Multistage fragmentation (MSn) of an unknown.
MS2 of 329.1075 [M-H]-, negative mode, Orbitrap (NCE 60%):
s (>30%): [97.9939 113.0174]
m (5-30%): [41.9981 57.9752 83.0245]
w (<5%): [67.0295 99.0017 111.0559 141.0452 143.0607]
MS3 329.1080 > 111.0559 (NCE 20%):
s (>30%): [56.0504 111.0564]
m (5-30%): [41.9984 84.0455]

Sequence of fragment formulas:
C16H17N4O2S- -(C11H10N2OS)-> C5H7N2O-
1. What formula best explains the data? C16H18N4O2S
2. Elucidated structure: n1ccn(-c2cccc(C(=O)NCC(=O)NCC=C)c2)c1SC
